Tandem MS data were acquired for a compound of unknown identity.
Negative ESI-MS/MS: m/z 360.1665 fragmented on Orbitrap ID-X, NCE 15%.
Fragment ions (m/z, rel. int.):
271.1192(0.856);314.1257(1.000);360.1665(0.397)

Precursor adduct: [M-H]-. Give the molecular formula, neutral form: C17H23N5O4. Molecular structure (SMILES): CCOC(=O)NC1CCN(C(=O)c2cc(C)nc3c2c(=O)[nH]n3C)CC1.
